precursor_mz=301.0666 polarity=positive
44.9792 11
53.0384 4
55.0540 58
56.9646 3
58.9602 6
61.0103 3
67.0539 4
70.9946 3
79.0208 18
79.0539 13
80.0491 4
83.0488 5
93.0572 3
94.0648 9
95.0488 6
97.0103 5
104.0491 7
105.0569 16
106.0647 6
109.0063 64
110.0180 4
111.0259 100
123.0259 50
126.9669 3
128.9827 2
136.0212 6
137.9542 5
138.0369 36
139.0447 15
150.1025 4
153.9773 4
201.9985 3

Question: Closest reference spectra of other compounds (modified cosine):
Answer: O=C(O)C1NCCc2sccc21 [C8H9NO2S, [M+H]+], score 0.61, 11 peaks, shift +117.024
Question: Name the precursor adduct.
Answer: [M+H]+
Question: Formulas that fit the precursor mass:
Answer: C9H14F2N2O5S (+0.6 ppm), C11H18ClFO4S (-1.7 ppm), C12H16N2O3S2 (-3.0 ppm); 30 CHNOPSFCl formulas within 5 ppm
Question: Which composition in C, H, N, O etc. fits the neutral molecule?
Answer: C12H16N2O3S2
Question: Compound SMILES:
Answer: O=C(CC1CC1)NS(=O)(=O)N1CCc2sccc2C1
Question: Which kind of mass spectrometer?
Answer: Orbitrap ID-X
Question: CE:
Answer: NCE 60%
